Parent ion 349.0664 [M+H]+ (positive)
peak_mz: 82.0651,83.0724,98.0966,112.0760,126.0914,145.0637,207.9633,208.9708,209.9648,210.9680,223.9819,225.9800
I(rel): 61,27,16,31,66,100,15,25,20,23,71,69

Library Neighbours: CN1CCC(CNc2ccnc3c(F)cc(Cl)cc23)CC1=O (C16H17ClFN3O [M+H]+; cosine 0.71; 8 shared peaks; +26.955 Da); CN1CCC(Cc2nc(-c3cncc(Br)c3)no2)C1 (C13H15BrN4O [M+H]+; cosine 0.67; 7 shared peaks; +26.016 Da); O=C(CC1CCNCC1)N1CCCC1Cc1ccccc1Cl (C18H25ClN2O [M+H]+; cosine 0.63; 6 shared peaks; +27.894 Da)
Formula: C15H17BrN4O
Smiles: C(Nc1ccnc2cc(Br)cnc12)C1CCN(C)C(=O)C1
Instrument: Bruker timsTOF Pro 2
Collision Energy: 60 eV
Ccs: 170.6
